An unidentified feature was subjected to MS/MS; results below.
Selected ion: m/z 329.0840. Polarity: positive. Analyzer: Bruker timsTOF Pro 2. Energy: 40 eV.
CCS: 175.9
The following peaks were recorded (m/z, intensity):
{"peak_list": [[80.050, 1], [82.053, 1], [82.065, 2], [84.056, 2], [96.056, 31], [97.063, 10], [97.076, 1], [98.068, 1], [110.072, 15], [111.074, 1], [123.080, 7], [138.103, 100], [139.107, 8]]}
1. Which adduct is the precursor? [M+H]+
2. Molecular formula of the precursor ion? C13H18ClN4O2S+
3. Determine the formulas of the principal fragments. 138.103 C7H12N3+; 96.056 C4H6N3+
4. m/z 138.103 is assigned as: C7H12N3+
5. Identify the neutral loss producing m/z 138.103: C6H6ClNO2S
6. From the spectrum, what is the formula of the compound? C13H17ClN4O2S
7. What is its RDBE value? 7
8. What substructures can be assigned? sulfonamide; benzene ring; aryl chloride
9. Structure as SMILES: Cc1nnc(C(NS(=O)(=O)c2ccc(Cl)cc2)C(C)C)[nH]1
